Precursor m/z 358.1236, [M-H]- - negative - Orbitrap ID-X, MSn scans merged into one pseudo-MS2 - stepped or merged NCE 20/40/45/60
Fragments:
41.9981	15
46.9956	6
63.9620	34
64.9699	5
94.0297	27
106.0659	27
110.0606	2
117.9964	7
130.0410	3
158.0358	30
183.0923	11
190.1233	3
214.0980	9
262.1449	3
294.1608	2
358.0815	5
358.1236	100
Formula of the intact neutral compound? C18H21N3O3S. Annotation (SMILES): CN(c1ccccc1)c1ccc(C(=O)NC2CCS(=O)(=O)CC2)cn1.
